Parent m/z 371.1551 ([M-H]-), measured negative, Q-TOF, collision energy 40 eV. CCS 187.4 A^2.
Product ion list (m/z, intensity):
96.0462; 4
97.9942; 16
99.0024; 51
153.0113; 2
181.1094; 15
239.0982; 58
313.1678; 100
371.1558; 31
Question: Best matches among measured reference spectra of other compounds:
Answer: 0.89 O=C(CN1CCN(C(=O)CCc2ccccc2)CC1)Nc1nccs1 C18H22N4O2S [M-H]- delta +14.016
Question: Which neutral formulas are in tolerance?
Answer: C19H24N4O2S (+1.0 ppm), C18H29ClN2O2S (-3.9 ppm), C16H28N4O2S2 (-8.0 ppm); 83 CHNOPSFCl formulas within 10 ppm
Question: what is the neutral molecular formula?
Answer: C19H24N4O2S
Question: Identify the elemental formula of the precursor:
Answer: C19H23N4O2S-
Question: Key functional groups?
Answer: amide; tertiary amine; benzene ring; piperazine; thiazole
Question: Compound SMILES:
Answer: CC(C(=O)Nc1nccs1)N1CCN(C(=O)CCc2ccccc2)CC1
